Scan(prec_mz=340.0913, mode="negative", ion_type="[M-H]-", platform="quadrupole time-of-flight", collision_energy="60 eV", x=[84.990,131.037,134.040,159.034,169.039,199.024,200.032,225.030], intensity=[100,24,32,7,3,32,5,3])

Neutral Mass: 341.0987
Precursor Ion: C15H13F3N3O3-
Fragments: 200.032 C9H5F3NO-, 169.039 C10H5N2O-, 131.037 C8H5NO-, 84.990 CF3O-
Formula: C15H14F3N3O3
Rdbe: 9
Groups: amide; benzene ring; indole; trifluoromethyl
Smiles: CNC(=O)C1CN(C(=O)c2cc3ccc(OC(F)(F)F)cc3[nH]2)C1
Name: N-methyl-1-[6-(trifluoromethoxy)-1H-indole-2-carbonyl]azetidine-3-carboxamide
